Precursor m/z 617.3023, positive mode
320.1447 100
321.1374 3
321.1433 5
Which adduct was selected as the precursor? [2M+Na]+. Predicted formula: C13H22F3NO3. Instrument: Bruker timsTOF Pro 2. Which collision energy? 20 eV. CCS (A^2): 238.7.
